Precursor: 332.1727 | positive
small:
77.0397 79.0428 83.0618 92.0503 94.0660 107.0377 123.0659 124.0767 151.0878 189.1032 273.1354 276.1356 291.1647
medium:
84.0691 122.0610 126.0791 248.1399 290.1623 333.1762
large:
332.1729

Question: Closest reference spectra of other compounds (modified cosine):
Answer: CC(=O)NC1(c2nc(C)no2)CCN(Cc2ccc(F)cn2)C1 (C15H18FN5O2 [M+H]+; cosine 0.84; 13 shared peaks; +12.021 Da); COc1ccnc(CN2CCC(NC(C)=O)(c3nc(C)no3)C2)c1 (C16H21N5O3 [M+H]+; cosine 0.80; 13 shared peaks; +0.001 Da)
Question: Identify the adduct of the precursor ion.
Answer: [M+H]+
Question: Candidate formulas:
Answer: C16H21N5O3 (+3.0 ppm), C12H25F3N3O2P (+5.4 ppm), C11H27F2N5S2 (-6.6 ppm), C13H25N5O3S (-7.2 ppm); 34 CHNOPSFCl formulas within 10 ppm
Question: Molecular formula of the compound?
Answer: C16H21N5O3
Question: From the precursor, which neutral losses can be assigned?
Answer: C2H2O (ketene) to 290.1623
Question: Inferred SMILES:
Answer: COc1cccc(CN2CCC(NC(C)=O)(c3nc(C)no3)C2)n1
Question: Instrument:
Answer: Bruker timsTOF Pro 2
Question: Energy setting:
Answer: stepped 20/40/60 eV
Question: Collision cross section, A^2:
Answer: 177.6
